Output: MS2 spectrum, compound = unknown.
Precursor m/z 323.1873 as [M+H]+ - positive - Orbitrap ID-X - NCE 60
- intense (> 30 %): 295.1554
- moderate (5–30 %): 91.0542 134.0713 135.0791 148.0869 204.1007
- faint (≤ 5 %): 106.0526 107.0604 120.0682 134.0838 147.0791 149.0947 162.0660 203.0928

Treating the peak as [M+H]+ leaves a neutral of 323.1873 - 1.0073 = 322.1800 Da.
At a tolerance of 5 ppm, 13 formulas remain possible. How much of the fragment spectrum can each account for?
C11H24ClFN8 +1.2 ppm, 79%
C19H22N4O +2.1 ppm, 100%
C9H20F2N10O +3.3 ppm, 85%
Going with C19H22N4O here - most fragments fit it, +2.1 ppm off, RDBE 11.
Candidate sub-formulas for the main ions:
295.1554 C17H19N4O+, loss of ethylene (C2H4)
204.1007 C10H12N4O+, loss of C9H11
148.0869 C8H10N3+, loss of C11H13NO
135.0791 C7H9N3+, loss of C12H14NO
134.0713 C7H8N3+, loss of C12H15NO
Candidate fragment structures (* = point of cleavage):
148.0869 *N(*)c1cc(C2CCC2)ncn1
Pretty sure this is 1-Benzyl-4-(6-cyclobutylpyrimidin-4-yl)piperazin-2-one, C19H22N4O, SMILES O=C1CN(c2cc(C3CCC3)ncn2)CCN1Cc1ccccc1.
